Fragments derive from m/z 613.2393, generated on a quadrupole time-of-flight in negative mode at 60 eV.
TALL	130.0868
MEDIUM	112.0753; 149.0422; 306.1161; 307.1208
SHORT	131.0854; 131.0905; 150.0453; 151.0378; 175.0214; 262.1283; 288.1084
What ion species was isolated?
[2M-H]-
Which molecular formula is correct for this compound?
C16H21NO3S
Which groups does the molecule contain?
carboxylic acid; amide; thioether; benzene ring
What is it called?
4-[(3,4-dihydro-2H-1-benzothiopyran-4-yl)formamido]hexanoic acid
Structure, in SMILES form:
CCC(CCC(=O)O)NC(=O)C1CCSc2ccccc21
